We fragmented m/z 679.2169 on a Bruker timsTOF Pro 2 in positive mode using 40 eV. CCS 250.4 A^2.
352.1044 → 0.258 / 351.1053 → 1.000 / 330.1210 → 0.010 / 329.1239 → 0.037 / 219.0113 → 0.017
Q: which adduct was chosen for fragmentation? [2M+Na]+
Best-fit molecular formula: C14H15F3N4O2
Composition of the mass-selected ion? C28H30F6N8NaO4+
Compound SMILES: O=c1onc(-c2ncccn2)n1CC1CCC(C(F)(F)F)CC1
Name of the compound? 3-(pyrimidin-2-yl)-4-{[4-(trifluoromethyl)cyclohexyl]methyl}-4,5-dihydro-1,2,4-oxadiazol-5-one
